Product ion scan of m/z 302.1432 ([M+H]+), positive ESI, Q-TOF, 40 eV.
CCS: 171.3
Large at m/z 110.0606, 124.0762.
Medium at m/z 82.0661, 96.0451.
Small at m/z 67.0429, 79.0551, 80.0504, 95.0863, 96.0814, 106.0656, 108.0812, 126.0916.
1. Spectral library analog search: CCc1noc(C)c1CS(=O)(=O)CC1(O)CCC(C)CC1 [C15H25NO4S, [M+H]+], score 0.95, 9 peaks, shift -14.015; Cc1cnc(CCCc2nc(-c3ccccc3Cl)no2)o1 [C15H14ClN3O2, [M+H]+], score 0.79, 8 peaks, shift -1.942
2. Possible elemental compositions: C16H25Cl2N (-1.6 ppm), C14H23NO4S (+3.8 ppm), C14H24ClN3S (-6.7 ppm), C15H16FN5O (+6.8 ppm), C15H24FNS2 (+8.3 ppm); 27 CHNOPSFCl formulas within 10 ppm
3. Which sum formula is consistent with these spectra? C14H23NO4S
4. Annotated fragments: 124.0762 C7H10NO+, 110.0606 C6H8NO+, 96.0451 C5H6NO+, 95.0863 C7H11+, 82.0661 C5H8N+
5. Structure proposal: CCc1noc(C)c1CS(=O)(=O)CC1(O)CCCCC1
